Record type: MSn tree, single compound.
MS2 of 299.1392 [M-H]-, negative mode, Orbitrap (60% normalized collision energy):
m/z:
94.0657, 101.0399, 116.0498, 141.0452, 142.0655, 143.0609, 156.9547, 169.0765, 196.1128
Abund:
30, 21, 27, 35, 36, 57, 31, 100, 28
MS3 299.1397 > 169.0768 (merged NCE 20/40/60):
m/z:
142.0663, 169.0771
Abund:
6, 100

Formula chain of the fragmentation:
C17H19N2O3- -(C6H10O3)-> C11H9N2-
{"formula": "C17H20N2O3", "smiles": "COC1CCC(C(=O)O)(n2cc(-c3ccccc3)cn2)CC1"}
